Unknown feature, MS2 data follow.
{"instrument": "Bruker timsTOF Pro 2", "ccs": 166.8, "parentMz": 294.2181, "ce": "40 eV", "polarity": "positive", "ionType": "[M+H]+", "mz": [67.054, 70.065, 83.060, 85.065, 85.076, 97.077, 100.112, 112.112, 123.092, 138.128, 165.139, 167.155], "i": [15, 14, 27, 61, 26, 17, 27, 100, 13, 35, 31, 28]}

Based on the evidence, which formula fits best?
C16H27N3O2
SMILES:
CC1CCN(CCCc2noc(C3CCC(C)O3)n2)CC1
